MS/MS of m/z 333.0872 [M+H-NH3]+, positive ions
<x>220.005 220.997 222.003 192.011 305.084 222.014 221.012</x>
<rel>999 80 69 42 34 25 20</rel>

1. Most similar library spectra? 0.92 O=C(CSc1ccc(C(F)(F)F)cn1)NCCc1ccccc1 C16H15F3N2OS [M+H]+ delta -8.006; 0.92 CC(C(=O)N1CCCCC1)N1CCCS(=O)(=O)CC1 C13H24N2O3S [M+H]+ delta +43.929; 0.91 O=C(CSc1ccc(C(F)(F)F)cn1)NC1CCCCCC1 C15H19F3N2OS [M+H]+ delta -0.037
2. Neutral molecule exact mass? 349.1072
3. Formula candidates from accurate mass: C14H18F3N3O2S (-2.0 ppm), C13H16N7O3P (+3.6 ppm), C9H22ClFN5O4P (-4.9 ppm), C13H26Cl2FNO2S (+5.6 ppm), C8H21ClFN7O3S (-9.9 ppm); 88 CHNOPSFCl formulas within 10 ppm
4. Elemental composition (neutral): C14H18F3N3O2S
5. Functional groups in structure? amide, thioether, pyridine, trifluoromethyl
6. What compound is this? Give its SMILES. CC(C)(C)C(NC(=O)CSc1ccc(C(F)(F)F)cn1)C(N)=O
7. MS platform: Bruker timsTOF Pro 2
8. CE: 20 eV
9. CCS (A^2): 167.8
